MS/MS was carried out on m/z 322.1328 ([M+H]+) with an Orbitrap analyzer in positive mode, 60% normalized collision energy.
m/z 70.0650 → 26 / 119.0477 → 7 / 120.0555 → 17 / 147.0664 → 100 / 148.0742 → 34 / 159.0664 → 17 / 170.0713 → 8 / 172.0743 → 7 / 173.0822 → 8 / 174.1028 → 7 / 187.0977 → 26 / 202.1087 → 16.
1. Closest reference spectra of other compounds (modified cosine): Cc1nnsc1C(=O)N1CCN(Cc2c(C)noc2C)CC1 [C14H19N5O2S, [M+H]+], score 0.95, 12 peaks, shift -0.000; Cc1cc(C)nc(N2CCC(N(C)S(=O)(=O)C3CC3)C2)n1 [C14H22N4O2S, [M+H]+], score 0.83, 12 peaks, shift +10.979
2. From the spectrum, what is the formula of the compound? C14H19N5O2S
3. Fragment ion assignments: 187.0977 C10H11N4+; 148.0742 C7H8N4+; 147.0664 C7H7N4+
4. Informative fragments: 70.0650 = pyrrolinium (proline/pyrrolidine immonium)
5. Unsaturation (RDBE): 8
6. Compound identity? N-methyl-N-(1-{7H-pyrrolo[2,3-d]pyrimidin-4-yl}pyrrolidin-3-yl)cyclopropanesulfonamide
7. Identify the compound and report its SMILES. S(=O)(=O)(C1CC1)N(C)C1CCN(c2ncnc3[nH]ccc23)C1
